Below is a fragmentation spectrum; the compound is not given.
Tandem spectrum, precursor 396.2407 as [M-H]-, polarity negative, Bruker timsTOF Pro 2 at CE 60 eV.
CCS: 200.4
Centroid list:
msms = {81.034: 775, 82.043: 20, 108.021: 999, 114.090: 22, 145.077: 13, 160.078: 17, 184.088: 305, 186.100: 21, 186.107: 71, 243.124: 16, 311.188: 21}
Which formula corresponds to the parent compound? C22H31N5O2
Proposed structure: Cc1cccc(Cn2[nH]ccc2=NC(=O)CN2CCC(C(=O)NC(C)C)CC2)c1
